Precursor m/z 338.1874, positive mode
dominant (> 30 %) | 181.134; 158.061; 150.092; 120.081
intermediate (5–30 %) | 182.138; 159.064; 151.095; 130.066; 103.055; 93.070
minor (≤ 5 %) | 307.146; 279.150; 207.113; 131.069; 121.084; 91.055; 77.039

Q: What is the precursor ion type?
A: [M+H]+
Q: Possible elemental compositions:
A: C10H24FN9OS (-2.2 ppm), C20H23N3O2 (+3.3 ppm), C10H21F2N9O2 (+4.4 ppm), C15H24ClN7 (+5.8 ppm), C15H21F2N7 (-7.5 ppm); 28 CHNOPSFCl formulas within 10 ppm
Q: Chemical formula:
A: C20H23N3O2
Q: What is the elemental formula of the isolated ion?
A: C20H24N3O2+
Q: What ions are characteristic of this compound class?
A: 77.039 = phenyl
Q: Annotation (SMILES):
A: c1cc(C)cc2[nH]c(C(=O)N(C)Cc3ncc(C)c(OC)c3C)cc12
Q: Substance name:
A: N-[(4-methoxy-3,5-dimethylpyridin-2-yl)methyl]-N,6-dimethyl-1H-indole-2-carboxamide
Q: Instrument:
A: Bruker timsTOF Pro 2
Q: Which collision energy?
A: 40 eV
Q: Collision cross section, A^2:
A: 187.6
